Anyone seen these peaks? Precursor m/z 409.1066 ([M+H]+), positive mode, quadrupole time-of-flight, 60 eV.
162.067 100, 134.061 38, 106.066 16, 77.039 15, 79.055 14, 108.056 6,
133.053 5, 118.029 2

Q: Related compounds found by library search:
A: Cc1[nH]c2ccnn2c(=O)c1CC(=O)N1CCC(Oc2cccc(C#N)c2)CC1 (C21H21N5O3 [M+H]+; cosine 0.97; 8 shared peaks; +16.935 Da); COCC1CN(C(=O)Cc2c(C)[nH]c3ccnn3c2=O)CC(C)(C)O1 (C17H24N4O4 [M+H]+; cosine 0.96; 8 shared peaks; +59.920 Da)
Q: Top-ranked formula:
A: C21H17ClN4O3
Q: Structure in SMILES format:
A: Cc1[nH]c2ccnn2c(=O)c1CC(=O)Nc1ccc(Oc2ccccc2Cl)cc1
